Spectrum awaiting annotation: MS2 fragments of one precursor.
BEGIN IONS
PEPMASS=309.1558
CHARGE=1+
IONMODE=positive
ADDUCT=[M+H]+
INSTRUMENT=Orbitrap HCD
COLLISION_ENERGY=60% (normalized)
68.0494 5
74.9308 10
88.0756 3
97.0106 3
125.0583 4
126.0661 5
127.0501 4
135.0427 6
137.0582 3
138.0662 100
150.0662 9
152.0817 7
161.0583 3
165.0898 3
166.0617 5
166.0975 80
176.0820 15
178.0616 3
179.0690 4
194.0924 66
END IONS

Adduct [M+H]+ -> M = 309.1558 - 1.0073 = 308.1485 Da
Within 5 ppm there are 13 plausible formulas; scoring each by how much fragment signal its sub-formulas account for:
C14H20N4O4 +0.2 ppm, 96%
C12H22F2N4OS +0.9 ppm, 65%
C9H21ClN8O2 +3.0 ppm, 9%
Discriminating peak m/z 127.0501: C14H20N4O4 explains as C5H7N2O2+; C12H22F2N4OS has no candidate.
Taking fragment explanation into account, C14H20N4O4 ranks highest (+0.2 ppm; RDBE 7).
Fragment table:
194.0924 C9H12N3O2+, loss of C5H9NO2
176.0820 C9H10N3O+, loss of C5H11NO3
166.0975 C8H12N3O+, loss of C6H9NO3
152.0817 C7H10N3O+, loss of C7H11NO3
150.0662 C7H8N3O+, loss of C7H13NO3
138.0662 C6H8N3O+, loss of C8H13NO3
135.0427 C6H5N3O+, loss of C8H16NO3
Putative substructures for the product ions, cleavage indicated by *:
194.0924 *C1CN(c2ncc(OC)cn2)CCO1
166.0975 *CCN(C*)c1ncc(OC)cn1
Assigned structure COc1cnc(N2CCOC(C(=O)N3CCOCC3)C2)nc1; molecular formula C14H20N4O4.
